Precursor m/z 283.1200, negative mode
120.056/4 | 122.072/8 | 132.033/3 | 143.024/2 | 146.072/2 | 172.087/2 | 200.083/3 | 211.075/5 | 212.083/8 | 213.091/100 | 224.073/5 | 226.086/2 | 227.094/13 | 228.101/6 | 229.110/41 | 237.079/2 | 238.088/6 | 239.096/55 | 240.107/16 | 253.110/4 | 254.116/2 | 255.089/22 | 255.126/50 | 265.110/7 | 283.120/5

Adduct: [M-H]-
Formula: C15H16N4O2
Fragments: 255.126 C14H15N4O-; 255.089 C13H11N4O2-; 239.096 C13H11N4O-; 229.110 C12H13N4O-; 227.094 C12H11N4O-
Smiles: N1C(=O)C(C)Oc2ccc(Nc3cc(CC)ncn3)cc21
Name: 6-[(6-ethylpyrimidin-4-yl)amino]-2-methyl-3,4-dihydro-2H-1,4-benzoxazin-3-one
Instrument: Bruker timsTOF Pro 2
Collision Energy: 40 eV
Ccs: 172.8
